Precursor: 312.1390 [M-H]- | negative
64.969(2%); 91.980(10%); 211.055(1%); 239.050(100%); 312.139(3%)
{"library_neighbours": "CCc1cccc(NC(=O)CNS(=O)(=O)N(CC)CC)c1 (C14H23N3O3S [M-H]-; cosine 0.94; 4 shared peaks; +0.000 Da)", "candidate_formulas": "C14H23N3O3S (+0.8 ppm), C13H25ClFNO4 (+2.1 ppm), C12H25FNO5P (+2.7 ppm), C15H16FN7 (+3.7 ppm); 34 CHNOPSFCl formulas within 10 ppm", "formula": "C14H23N3O3S", "fragments": "239.050 C10H11N2O3S-; 91.980 CH2NO2S-", "rdbe": "5", "smiles": "CCc1cccc(NC(=O)CNS(=O)(=O)N(C)C(C)C)c1", "instrument": "Bruker timsTOF Pro 2", "collision_energy": "20 eV", "ccs": "181.5"}
